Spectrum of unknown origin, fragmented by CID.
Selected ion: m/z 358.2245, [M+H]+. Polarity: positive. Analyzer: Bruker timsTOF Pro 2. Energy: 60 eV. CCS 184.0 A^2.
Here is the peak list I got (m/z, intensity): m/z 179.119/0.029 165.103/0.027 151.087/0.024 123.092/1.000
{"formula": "C19H27N5O2", "smiles": "CCc1nnc(C23CCCC2CN(C(=O)Cc2c(C)nn(C)c2C)C3)o1"}
